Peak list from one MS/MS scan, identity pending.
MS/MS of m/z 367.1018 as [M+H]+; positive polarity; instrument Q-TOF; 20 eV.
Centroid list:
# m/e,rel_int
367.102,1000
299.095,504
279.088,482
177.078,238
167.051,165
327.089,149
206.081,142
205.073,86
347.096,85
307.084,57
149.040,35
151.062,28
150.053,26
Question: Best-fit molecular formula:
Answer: C16H13F3N4O3
Question: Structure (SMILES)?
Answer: CC(Oc1ccccc1C(F)(F)F)C(=O)Nc1nnc(-c2ccoc2)[nH]1
